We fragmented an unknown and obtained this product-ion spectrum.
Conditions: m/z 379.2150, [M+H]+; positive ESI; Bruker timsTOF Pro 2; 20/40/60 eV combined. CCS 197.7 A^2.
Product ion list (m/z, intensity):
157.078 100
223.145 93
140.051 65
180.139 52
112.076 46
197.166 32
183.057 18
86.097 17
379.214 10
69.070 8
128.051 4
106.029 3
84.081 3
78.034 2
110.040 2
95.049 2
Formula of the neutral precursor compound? C19H27FN4O3. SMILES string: COc1ccnc(CNC(=O)NC2CCC(C(=O)N3CCCCC3)C2)c1F.
